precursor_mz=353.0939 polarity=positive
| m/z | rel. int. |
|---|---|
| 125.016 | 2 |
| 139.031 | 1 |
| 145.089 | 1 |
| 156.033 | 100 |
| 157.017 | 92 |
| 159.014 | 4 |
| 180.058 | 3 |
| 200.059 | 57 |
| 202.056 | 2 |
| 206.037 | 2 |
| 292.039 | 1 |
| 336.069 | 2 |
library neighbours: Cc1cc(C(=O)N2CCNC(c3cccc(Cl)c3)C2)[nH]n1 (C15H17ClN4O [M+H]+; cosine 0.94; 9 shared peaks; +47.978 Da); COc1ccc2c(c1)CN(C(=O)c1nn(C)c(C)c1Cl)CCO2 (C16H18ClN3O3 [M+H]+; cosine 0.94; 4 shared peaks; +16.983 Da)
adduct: [M+H]+
neutral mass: 352.0858
formula: C16H18Cl2N4O
smiles: Cc1c(Cl)c(C(=O)N2CCNCC2c2cccc(Cl)c2)nn1C
instrument: Bruker timsTOF Pro 2
collision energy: 40 eV
ccs: 181.6
